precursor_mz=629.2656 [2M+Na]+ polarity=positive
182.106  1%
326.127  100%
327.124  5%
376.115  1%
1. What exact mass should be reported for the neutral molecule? 303.1372
2. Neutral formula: C19H17N3O
3. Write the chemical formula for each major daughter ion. 326.127 C19H17N3NaO+
4. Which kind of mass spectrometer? Bruker timsTOF Pro 2
5. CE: stepped 20/40/60 eV
6. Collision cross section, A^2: 258.8
